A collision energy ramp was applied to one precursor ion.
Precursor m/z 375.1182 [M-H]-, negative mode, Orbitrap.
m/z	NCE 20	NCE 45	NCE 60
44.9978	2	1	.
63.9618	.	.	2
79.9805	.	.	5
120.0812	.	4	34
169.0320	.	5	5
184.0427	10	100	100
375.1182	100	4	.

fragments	120.0812 C8H10N-
formula	C19H21FN2O3S
smiles	Cc1ccc(S(=O)(=O)NCC2CC(=O)N(c3ccc(F)cc3)C2)cc1C
